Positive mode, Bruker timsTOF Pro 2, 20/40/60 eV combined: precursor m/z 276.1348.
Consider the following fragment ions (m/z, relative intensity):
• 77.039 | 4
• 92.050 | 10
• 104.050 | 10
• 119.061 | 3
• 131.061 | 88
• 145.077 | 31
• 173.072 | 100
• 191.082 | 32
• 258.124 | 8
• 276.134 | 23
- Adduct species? [M+H]+
- Identify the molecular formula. C14H17N3O3
- Please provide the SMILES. CC(C(=O)O)N(C)C(=O)CCc1nc2ccccc2[nH]1
- Give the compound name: 2-[3-(1H-1,3-benzodiazol-2-yl)-N-methylpropanamido]propanoic acid
